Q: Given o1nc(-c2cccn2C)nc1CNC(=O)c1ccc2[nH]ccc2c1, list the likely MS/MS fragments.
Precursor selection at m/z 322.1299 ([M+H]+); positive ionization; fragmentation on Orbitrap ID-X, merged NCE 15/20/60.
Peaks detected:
BIG PEAKS [above 30% of base peak] | 144.044, 201.066
MID-SIZE PEAKS [5-30%] | 134.061, 144.056
SMALL PEAKS [below 5%] | 116.050, 122.071, 173.071
